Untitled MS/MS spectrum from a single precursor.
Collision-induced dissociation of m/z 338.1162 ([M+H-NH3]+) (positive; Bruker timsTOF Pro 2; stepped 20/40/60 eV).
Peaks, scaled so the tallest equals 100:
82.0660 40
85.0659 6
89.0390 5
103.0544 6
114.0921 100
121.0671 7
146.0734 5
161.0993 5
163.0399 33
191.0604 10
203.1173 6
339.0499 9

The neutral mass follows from [M+H-NH3]+ as 338.1162 + 16.0193 = 354.1355 Da.
Of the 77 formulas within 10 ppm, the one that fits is C17H23ClN2O4 (+2.4 ppm, RDBE 7).
Consistent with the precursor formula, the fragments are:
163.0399 C9H7O3+, loss of C8H14ClNO
121.0671 C8H9O+, loss of C9H12ClNO3; methoxybenzyl
114.0921 C6H12NO+, loss of C11H9ClO3
103.0544 C8H7+, loss of C9H14ClNO4
89.0390 C7H5+, loss of C10H16ClNO4
85.0659 C5H9O+, loss of C12H12ClNO3
82.0660 C5H8N+, loss of C12H13ClO4
The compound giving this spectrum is 1-[3-(3-chloro-4-methoxyphenyl)propanoyl]-2-(methoxymethyl)pyrrolidine-2-carboxamide, C17H23ClN2O4, SMILES c1(CCC(=O)N2CCCC2(COC)C(N)=O)ccc(OC)c(Cl)c1.
